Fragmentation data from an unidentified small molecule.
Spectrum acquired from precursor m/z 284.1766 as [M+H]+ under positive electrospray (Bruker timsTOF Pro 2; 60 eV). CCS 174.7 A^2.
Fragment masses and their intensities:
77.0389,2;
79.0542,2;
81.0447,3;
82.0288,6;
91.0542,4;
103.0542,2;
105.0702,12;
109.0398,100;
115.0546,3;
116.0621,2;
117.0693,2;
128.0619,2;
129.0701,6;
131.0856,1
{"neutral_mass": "283.1685", "precursor_ion": "C17H22N3O+", "fragments": "129.0701 C10H9+; 109.0398 C5H5N2O+; 105.0702 C8H9+; 91.0542 C7H7+; 82.0288 C4H4NO+", "diagnostic_ions": "91.0542 = benzyl/tropylium; 77.0389 = phenyl", "formula": "C17H21N3O", "rdbe": "9", "groups": "amide, benzene ring, piperidine, pyrazole", "smiles": "Cc1ccc(C2CCN(C(=O)c3cnn(C)c3)CC2)cc1", "name": "1-(1-methyl-1H-pyrazole-4-carbonyl)-4-(4-methylphenyl)piperidine"}
